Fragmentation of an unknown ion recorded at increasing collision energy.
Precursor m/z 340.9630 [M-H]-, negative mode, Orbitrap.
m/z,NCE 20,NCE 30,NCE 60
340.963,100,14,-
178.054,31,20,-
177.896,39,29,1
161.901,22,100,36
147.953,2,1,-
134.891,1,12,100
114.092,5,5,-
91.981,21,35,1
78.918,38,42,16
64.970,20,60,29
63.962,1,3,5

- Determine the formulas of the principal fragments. 178.054 C6H12NO3S-; 161.901 C3HBrNS-; 91.981 CH2NO2S-; 78.918 Br-; 64.970 HO2S-
- Elemental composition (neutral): C9H15BrN2O3S2
- Connectivity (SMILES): CC(C)CC(O)CNS(=O)(=O)c1sncc1Br
